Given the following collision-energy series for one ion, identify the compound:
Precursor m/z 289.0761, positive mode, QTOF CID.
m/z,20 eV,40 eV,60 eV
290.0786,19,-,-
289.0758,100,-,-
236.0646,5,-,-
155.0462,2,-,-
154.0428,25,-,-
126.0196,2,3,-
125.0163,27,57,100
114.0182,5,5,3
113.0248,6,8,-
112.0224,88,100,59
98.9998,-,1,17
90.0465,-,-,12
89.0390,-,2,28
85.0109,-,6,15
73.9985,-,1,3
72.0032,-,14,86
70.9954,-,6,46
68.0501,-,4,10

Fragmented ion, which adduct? [M+H]+. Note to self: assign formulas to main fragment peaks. 112.0224 C5H6NS+. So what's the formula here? C13H12N4O2S. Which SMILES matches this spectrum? N#Cc1cn(C2CC2)c(=O)n(Cc2nc(C)cs2)c1=O.
